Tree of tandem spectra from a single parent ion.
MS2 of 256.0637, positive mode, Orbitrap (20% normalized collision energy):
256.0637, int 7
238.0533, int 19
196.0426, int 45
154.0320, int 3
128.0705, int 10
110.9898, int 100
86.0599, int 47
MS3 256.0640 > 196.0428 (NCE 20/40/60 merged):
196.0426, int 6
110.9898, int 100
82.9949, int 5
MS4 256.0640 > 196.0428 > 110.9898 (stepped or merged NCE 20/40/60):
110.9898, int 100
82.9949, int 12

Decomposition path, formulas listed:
C11H14NO4S+ -(C2H4O2)-> C9H10NO2S+ -(C4H7NO)-> C5H3OS+
ADDUCT	[M+H]+
FORMULA	C11H13NO4S
SMILES	O=C(O)CC1COCCN1C(=O)c1cccs1
